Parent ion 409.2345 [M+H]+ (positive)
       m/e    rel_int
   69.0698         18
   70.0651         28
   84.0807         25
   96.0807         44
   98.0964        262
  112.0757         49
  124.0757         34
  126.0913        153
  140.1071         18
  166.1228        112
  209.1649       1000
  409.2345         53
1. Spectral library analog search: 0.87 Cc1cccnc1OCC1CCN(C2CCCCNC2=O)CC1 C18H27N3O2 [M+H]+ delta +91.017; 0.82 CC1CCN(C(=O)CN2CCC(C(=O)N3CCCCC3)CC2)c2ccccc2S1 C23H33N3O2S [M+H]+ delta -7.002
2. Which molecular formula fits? C22H28N6O2
3. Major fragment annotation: 209.1649 C12H21N2O+, 166.1228 C10H16NO+, 126.0913 C7H12NO+, 112.0757 C6H10NO+, 98.0964 C6H12N+
4. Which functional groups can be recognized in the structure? amide, tertiary amine, benzene ring, piperidine, pyrimidine
5. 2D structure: Cn1c(=O)c2ccccc2n2c(CN3CCC(C(=O)N4CCCCC4)CC3)nnc12
6. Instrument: Orbitrap ID-X
7. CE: stepped or merged NCE 20/30/60
